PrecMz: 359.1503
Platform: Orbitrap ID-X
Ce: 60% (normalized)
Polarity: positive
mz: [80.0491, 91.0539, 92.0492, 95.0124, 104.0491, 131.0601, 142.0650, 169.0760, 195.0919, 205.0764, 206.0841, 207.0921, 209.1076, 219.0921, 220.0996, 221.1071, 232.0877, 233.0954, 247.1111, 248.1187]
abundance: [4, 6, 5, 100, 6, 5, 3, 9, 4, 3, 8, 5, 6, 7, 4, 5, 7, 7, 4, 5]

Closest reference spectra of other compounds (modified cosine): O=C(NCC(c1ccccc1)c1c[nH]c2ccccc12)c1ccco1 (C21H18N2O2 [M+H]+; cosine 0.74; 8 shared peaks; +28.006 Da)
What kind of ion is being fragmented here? [M+H]+
Possible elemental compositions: C21H18N4O2 (+0.1 ppm), C12H20FN8O2P (-0.2 ppm), C13H19F5N4O2 (+0.6 ppm), C17H23FO7 (+0.7 ppm); 42 CHNOPSFCl formulas within 5 ppm
What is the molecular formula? C21H18N4O2
Calculate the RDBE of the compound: 15
Q: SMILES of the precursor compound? Cc1ccccc1-n1nc2c(c1-n1cccc1)CN(C(=O)c1ccco1)C2
